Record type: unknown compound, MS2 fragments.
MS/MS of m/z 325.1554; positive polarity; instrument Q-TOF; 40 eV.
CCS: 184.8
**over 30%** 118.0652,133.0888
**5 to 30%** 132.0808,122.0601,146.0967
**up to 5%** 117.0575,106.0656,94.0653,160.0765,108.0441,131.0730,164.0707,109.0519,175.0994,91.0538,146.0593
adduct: [M+H]+
formula: C19H20N2O3
groups: amide, benzene ring
smiles: CC(=O)Nc1ccc(OCC(=O)N2c3ccccc3CC2C)cc1
